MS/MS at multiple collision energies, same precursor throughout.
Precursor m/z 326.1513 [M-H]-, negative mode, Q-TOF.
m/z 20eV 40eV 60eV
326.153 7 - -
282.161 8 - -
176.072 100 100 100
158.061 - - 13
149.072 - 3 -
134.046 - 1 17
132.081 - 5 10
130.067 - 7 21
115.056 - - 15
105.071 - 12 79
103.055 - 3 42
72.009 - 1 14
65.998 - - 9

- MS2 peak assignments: 176.072 C10H10NO2-; 158.061 C10H8NO-; 130.067 C9H8N-; 115.056 C9H7-; 105.071 C8H9-; 103.055 C8H7-; 72.009 C2H2NO2-
- Composition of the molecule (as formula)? C18H21N3O3
- Annotated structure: Cc1nn(C)c(C)c1CC(=O)N1Cc2ccccc2CC1C(=O)O
